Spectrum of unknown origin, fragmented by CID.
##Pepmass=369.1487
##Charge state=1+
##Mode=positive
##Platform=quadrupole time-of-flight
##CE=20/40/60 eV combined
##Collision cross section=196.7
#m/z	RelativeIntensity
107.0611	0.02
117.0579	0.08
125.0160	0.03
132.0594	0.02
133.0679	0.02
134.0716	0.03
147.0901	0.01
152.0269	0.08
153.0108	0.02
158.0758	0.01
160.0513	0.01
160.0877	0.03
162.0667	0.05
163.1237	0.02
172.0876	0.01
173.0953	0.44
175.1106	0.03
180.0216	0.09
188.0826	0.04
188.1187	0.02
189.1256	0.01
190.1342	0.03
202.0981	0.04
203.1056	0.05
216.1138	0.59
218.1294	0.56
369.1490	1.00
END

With [M+H]+ as the ion type, we get M = 369.1487 - 1.0073 = 368.1414.
Mass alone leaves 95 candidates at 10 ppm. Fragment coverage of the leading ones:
C16H22FN4O3P +0.2 ppm, 100%
C17H22ClFN4O2 -0.3 ppm, 100%
C18H20N6OS -1.4 ppm, 99%
C15H18F2N6O3 +1.6 ppm, 100%
C20H21ClN4O +2.8 ppm, 98%
Fragment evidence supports C20H21ClN4O and C15H18F2N6O3 equally; accepted formula C20H21ClN4O at +2.8 ppm with RDBE 12.
Explaining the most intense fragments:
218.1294 C12H16N3O+, loss of C8H6ClN
216.1138 C12H14N3O+, loss of C8H8ClN
202.0981 C11H12N3O+, loss of C9H10ClN
180.0216 C9H7ClNO+, loss of C11H15N3
162.0667 C8H8N3O+, loss of C12H14ClN
152.0269 C8H7ClN+, loss of C12H15N3O
134.0716 C7H8N3+, loss of C13H14ClNO
125.0160 C7H6Cl+, loss of C13H16N4O; chlorobenzyl
117.0579 C8H7N+, loss of C12H15ClN3O
Q: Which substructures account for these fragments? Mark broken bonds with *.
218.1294 *C(=O)c1cnc2c(c1)c(C(C)(C)C)nn2C
216.1138 *C(=O)c1cnc2c(c1)c(C(C)(C)C)nn2C
180.0216 *C(=O)N1Cc2cccc(Cl)c2C1
162.0667 *C(=O)c1cnc2c(c1)c(*)nn2C
Verdict: c1(Cl)cccc2c1CN(C(=O)c1cnc3c(c1)c(C(C)(C)C)nn3C)C2 (formula C20H21ClN4O).
